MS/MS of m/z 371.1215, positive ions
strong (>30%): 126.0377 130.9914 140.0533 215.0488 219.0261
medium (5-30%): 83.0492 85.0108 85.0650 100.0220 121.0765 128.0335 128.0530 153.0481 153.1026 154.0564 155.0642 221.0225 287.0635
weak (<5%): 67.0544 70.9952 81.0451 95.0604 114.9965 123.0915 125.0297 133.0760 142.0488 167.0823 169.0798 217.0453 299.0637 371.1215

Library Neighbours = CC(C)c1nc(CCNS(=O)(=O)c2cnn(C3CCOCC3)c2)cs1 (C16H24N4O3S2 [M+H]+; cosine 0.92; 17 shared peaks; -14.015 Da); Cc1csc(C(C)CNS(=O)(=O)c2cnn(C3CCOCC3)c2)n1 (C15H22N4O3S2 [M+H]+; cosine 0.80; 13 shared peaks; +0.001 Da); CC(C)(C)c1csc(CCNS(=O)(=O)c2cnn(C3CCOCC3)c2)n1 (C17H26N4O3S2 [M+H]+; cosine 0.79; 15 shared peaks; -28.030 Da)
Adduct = [M+H]+
Candidate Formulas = C11H19FN4O9 (+1.7 ppm), C15H22N4O3S2 (+2.4 ppm), C16H22ClF3O4 (-4.5 ppm); 123 CHNOPSFCl formulas within 10 ppm
Formula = C15H22N4O3S2
Smiles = CCc1nc(CCNS(=O)(=O)c2cnn(C3CCOCC3)c2)cs1
Name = N-[2-(2-ethyl-1,3-thiazol-4-yl)ethyl]-1-(oxan-4-yl)-1H-pyrazole-4-sulfonamide
Instrument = Bruker timsTOF Pro 2
Collision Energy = 40 eV
Ccs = 189.9
